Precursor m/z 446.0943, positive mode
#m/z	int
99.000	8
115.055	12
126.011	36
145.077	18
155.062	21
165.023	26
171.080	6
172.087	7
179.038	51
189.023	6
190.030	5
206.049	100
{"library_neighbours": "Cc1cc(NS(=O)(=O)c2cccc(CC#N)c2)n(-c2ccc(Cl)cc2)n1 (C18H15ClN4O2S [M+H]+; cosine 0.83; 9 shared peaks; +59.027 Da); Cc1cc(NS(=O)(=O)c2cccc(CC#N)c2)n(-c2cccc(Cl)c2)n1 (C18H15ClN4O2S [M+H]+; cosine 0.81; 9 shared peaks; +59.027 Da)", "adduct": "[M+H]+", "formula": "C21H20ClN3O4S", "fragments": "172.087 C10H10N3+; 115.055 C9H7+", "smiles": "COC(=O)C1(c2ccc(S(=O)(=O)Nc3cc(C)nn3-c3ccc(Cl)cc3)cc2)CC1", "name": "methyl 1-(4-{[1-(4-chlorophenyl)-3-methyl-1H-pyrazol-5-yl]sulfamoyl}phenyl)cyclopropane-1-carboxylate", "instrument": "Bruker timsTOF Pro 2", "collision_energy": "60 eV", "ccs": "201.2"}
